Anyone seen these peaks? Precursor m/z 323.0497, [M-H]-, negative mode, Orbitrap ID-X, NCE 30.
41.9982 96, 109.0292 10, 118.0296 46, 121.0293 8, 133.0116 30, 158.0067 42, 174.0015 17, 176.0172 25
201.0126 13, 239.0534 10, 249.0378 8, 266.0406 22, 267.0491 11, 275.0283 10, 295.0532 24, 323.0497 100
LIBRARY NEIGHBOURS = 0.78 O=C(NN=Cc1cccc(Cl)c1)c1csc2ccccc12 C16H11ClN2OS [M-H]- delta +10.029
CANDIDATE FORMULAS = C17H12N2O3S (+0.3 ppm), C11H17ClF4O2S (-1.3 ppm), C14H16ClF3OS (+2.2 ppm), C8H18ClFN2O6S (+3.6 ppm); 45 CHNOPSFCl formulas within 5 ppm
FORMULA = C17H12N2O3S
FRAGMENTS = 295.0532 C16H11N2O2S-, 201.0126 C10H5N2OS-, 176.0172 C9H6NOS-, 174.0015 C9H4NOS-, 158.0067 C9H4NS-, 133.0116 C8H5S-, 118.0296 C7H4NO-, 41.9982 CNO-
GROUPS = amide, benzene ring, thiophene
SMILES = c1(C=NNC(=O)c2csc3ccccc23)ccc2c(c1)OCO2
